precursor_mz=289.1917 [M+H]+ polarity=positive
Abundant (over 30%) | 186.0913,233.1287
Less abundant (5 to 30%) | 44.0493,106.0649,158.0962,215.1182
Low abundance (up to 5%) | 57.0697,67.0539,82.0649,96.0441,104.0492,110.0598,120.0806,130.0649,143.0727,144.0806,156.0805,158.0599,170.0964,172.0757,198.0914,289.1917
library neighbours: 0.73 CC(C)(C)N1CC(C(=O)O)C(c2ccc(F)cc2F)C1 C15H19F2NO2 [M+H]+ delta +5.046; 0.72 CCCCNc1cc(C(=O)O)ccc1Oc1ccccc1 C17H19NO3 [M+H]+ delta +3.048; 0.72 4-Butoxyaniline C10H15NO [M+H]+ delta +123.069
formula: C17H24N2O2
fragments: 233.1287 C13H17N2O2+, 215.1182 C13H15N2O+, 186.0913 C12H12NO+, 158.0962 C11H12N+, 106.0649 C7H8N+, 104.0492 C7H6N+, 82.0649 C5H8N+, 44.0493 C2H6N+
smiles: CC(C)(C)OC(=O)C12CNCC1CN(c1ccccc1)C2
instrument: Orbitrap ID-X
collision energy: stepped or merged NCE 15/20/30/60
